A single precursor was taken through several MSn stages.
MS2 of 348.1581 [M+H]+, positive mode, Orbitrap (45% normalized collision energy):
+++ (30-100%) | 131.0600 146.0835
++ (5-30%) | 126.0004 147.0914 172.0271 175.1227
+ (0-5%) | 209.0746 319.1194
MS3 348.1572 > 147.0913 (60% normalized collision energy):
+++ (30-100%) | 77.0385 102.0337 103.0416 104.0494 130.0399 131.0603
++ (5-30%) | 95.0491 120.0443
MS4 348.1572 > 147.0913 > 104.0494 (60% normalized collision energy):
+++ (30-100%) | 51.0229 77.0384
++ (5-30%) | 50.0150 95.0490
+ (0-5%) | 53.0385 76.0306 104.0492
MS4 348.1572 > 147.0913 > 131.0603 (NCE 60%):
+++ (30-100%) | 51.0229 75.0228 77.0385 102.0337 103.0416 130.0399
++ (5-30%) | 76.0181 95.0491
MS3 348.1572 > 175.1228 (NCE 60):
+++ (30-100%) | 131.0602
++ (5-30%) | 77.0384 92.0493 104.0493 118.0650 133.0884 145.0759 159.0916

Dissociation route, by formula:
C17H23ClN5O+ -(C8H12ClN3O)-> C9H11N2+ -(C2H5N)-> C7H6N+
C17H23ClN5O+ -(C8H12ClN3O)-> C9H11N2+ -(CH4)-> C8H7N2+
C17H23ClN5O+ -(C6H8ClN3O)-> C11H15N2+
{"formula": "C17H22ClN5O", "name": "4-chloro-N'-[4-(diethylamino)benzylidene]-1,3-dimethyl-1H-pyrazole-5-carbohydrazide", "smiles": "CCN(CC)c1ccc(C=NNC(=O)c2c(Cl)c(C)nn2C)cc1"}
